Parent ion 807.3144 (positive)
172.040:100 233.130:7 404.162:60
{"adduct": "[2M+H]+", "neutral_mass": "403.1532", "formula": "C23H21N3O4", "fragments": "404.162 C23H22N3O4+; 233.130 C13H17N2O2+; 172.040 C10H6NO2+", "groups": "amide, lactam, benzene ring, pyridine, morpholine", "smiles": "O=C1COCC(CC2CN(C(=O)c3c[nH]c(=O)c4ccccc34)c3ccccc32)N1", "name": "4-{3-[(5-oxomorpholin-3-yl)methyl]-2,3-dihydro-1H-indole-1-carbonyl}-1,2-dihydroisoquinolin-1-one", "instrument": "Bruker timsTOF Pro 2", "collision_energy": "20/40/60 eV combined", "ccs": "270.8"}
